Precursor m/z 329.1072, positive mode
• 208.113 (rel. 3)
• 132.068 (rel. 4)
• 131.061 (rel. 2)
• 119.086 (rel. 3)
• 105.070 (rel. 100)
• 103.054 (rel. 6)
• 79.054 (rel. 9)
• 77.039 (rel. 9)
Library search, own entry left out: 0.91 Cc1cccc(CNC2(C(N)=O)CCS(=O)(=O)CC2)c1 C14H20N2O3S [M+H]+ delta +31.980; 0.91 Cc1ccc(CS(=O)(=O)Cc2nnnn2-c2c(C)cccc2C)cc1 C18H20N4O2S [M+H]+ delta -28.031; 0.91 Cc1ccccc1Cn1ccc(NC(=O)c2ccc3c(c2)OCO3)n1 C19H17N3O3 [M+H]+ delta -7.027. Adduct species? [M+H]+. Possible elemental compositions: C16H16N4O2S (+1.6 ppm), C23H17Cl (-6.0 ppm), C18H17ClN2O2 (+6.3 ppm), C15H21Cl2F3 (+8.2 ppm), C13H20N4O2S2 (-8.7 ppm); 72 CHNOPSFCl formulas within 10 ppm. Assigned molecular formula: C16H16N4O2S. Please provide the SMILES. Cc1ccc(CS(=O)(=O)Cc2nnnn2-c2ccccc2)cc1. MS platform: Bruker timsTOF Pro 2. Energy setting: 20/40/60 eV combined. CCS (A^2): 168.3.
